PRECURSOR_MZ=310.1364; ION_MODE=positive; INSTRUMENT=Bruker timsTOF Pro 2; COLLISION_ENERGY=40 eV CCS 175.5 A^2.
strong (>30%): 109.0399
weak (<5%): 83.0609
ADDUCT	[M+H]+
NEUTRAL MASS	309.1289
FORMULA	C15H17F2N3O2
FRAGMENTS	109.0399 C5H5N2O+
SMILES	Cn1cc(C(=O)Nc2cc(F)c(OC(C)(C)C)c(F)c2)cn1
NAME	N-[4-(tert-butoxy)-3,5-difluorophenyl]-1-methyl-1H-pyrazole-4-carboxamide
